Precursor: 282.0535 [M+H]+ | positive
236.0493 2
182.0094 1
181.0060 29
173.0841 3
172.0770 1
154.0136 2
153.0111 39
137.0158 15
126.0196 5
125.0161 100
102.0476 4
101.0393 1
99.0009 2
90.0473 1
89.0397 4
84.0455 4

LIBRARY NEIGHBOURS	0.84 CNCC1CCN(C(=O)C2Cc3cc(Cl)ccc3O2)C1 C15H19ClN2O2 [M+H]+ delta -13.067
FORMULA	C13H12ClNO4
FRAGMENTS	181.0060 C9H6ClO2+, 153.0111 C8H6ClO+, 125.0161 C7H6Cl+
GROUPS	carboxylic acid; amide; benzene ring; aryl chloride
SMILES	c12cc(Cl)ccc1OC(C(=O)NC1(C(=O)O)CC1)C2
INSTRUMENT	Bruker timsTOF Pro 2
COLLISION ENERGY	40 eV
CCS	162.7
